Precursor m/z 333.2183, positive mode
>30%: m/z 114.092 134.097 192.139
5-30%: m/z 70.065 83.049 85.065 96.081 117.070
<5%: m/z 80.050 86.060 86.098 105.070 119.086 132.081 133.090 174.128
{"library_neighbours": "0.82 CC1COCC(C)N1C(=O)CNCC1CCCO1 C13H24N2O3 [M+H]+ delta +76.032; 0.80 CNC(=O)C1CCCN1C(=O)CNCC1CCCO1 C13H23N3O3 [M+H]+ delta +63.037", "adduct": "[M+H]+", "neutral_mass": "332.2100", "candidate_formulas": "C19H28N2O3 (+3.1 ppm), C17H30F2N2S (+3.8 ppm), C14H28F4N2O2 (+7.0 ppm), C24H28O (-9.0 ppm); 19 CHNOPSFCl formulas within 10 ppm", "formula": "C19H28N2O3", "fragments": "192.139 C12H18NO+, 134.097 C9H12N+, 114.092 C6H12NO+", "groups": "amide; secondary amine; benzene ring; morpholine", "smiles": "Cc1ccccc1C1CN(C(=O)CNCC2CCCO2)C(C)CO1", "instrument": "Bruker timsTOF Pro 2", "collision_energy": "40 eV", "ccs": "177.9"}
